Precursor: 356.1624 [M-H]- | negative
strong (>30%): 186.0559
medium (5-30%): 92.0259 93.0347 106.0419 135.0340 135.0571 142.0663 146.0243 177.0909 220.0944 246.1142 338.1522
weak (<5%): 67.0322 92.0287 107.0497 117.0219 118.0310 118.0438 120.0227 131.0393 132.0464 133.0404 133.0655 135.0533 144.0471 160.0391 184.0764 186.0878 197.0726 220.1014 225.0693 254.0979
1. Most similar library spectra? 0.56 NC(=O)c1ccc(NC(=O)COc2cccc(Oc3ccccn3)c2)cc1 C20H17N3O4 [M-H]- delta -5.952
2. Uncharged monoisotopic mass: 357.1689
3. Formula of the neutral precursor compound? C19H23N3O4
4. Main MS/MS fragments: 338.1522 C19H20N3O3-; 246.1142 C14H16NO3-; 186.0559 C11H8NO2-; 146.0243 C8H4NO2-; 93.0347 C6H5O-
5. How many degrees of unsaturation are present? 10
6. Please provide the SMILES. O=C(NC1CC(O)C1n1cccn1)c1ccc(OC2CCOCC2)cc1
7. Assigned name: N-[(1S,2R,3R)-3-hydroxy-2-(1H-pyrazol-1-yl)cyclobutyl]-4-(oxan-4-yloxy)benzamide
8. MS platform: Bruker timsTOF Pro 2
9. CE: 40 eV
10. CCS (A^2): 195.2
